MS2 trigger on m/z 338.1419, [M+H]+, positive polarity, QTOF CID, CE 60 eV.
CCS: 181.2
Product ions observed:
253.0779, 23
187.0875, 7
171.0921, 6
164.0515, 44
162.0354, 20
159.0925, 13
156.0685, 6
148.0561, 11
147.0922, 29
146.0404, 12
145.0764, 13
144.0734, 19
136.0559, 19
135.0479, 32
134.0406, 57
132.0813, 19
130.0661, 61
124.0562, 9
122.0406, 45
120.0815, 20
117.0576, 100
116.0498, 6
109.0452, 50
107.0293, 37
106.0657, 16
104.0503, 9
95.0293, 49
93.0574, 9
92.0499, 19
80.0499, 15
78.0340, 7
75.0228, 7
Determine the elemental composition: C18H16FN5O
Functional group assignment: amide; benzene ring; pyridine; pyrrolidine; aryl fluoride
Annotated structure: O=C(c1cn(-c2ccc(F)cc2)nn1)N1CCCC1c1ccccn1
